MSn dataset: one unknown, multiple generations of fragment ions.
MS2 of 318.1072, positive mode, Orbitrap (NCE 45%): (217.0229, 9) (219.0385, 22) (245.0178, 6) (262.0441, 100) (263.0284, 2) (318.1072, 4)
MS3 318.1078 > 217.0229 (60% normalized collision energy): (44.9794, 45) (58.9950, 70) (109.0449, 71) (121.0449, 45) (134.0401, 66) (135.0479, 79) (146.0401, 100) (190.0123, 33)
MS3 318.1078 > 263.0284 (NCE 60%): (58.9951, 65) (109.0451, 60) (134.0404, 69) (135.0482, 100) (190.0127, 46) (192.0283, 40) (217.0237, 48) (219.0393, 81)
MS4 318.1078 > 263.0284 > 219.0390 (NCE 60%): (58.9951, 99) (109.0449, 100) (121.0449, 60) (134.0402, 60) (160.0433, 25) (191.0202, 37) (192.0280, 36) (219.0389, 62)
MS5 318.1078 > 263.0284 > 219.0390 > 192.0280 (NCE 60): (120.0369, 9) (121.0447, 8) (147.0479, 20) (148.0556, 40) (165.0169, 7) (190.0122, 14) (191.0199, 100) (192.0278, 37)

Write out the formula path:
C16H17FN3OS+ -(C5H11NO)-> C11H6FN2S+
C16H17FN3OS+ -(CH10FN)-> C15H7N2OS+
Adduct	[M+H]+
Formula	C16H16FN3OS
Smiles	c1(-c2ccc(F)cc2)cn2c(C(=O)NC(C)(C)C)csc2n1
